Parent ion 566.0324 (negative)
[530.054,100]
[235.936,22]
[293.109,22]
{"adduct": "[M+Cl]-", "neutral_mass": "531.0631", "formula": "C21H21F3IN3O2", "precursor_ion": "C21H21ClF3IN3O2-", "fragments": "530.054 C21H20F3IN3O2-", "neutral_losses": "ClH (hydrogen chloride) to 530.054", "smiles": "O=C(c1ccc(F)c(F)c1Nc1ccc(I)cc1F)N1CC(O)(C2CCCCN2)C1", "name": "Cobimetinib", "instrument": "Orbitrap ID-X", "collision_energy": "NCE 15%"}
